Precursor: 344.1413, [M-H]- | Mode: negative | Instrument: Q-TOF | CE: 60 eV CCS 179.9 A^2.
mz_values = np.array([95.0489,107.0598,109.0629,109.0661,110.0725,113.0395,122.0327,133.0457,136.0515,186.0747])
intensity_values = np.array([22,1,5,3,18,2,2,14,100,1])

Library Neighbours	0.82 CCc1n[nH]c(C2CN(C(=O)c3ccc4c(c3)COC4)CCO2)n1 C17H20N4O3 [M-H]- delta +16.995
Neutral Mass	345.1489
Formula	C18H20FN3O3
Rdbe	10
Smiles	Cc1nn(CCC(=O)O)c(C)c1NC(=O)C1CCc2cc(F)ccc21
